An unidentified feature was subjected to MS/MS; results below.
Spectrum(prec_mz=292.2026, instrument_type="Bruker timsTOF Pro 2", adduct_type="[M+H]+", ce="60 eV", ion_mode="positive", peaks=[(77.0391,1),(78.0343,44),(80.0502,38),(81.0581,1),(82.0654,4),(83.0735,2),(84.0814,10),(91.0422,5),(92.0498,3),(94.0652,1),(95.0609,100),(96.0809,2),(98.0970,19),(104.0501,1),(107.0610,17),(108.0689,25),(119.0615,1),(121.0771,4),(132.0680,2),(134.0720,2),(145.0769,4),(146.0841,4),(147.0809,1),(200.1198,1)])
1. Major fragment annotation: 95.0609 C5H7N2+, 80.0502 C5H6N+, 78.0343 C5H4N+
2. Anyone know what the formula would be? C16H25N3O2
3. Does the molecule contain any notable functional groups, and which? tertiary amine, aniline nitrogen, pyridine, morpholine
4. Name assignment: 4-({2,2-dimethyl-1,8-dioxa-4-azaspiro[5.5]undecan-4-yl}methyl)pyridin-2-amine
5. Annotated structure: c1(N)cc(CN2CC(C)(C)OC3(CCCOC3)C2)ccn1
